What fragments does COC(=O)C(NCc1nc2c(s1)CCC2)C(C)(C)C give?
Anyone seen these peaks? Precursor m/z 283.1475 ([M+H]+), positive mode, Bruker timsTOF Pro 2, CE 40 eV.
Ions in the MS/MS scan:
below 5%: 94.0659 [C6H8N+] 111.0268
5-30%: 97.0113 140.0340
above 30% of base peak: 138.0381 [C7H8NS+]
